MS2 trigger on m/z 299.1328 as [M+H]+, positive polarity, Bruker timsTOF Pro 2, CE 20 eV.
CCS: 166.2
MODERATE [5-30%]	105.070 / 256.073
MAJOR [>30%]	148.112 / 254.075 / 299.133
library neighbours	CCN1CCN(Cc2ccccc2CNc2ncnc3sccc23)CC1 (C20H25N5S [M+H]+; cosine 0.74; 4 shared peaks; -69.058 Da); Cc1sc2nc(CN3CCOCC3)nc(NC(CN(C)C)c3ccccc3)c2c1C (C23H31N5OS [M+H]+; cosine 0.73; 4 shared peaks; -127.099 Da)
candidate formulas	C16H18N4S (+1.0 ppm), C13H19FN4OS (-2.8 ppm), C13H25ClFO2P (-3.2 ppm), C14H25Cl2FO (-3.8 ppm); 30 CHNOPSFCl formulas within 10 ppm
formula	C16H18N4S
fragments	254.075 C14H12N3S+, 148.112 C10H14N+, 105.070 C8H9+
smiles	CN(C)Cc1ccccc1CNc1ncnc2ccsc12
